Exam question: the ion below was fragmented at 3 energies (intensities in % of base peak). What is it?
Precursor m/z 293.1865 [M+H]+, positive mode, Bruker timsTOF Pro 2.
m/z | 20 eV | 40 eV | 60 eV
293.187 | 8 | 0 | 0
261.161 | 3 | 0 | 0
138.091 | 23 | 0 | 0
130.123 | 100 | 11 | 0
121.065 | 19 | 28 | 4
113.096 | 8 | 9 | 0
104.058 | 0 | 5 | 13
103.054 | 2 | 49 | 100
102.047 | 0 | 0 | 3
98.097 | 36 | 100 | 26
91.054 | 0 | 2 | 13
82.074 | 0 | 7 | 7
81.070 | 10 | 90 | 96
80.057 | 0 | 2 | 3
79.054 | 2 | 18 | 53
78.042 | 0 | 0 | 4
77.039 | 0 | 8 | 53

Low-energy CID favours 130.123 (C7H16NO+), whereas high-energy CID favours 103.054 (C8H7+).
What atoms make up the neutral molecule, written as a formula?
C16H24N2O3
What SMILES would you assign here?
COC1CCCCC1NC(=O)NC(CO)c1ccccc1
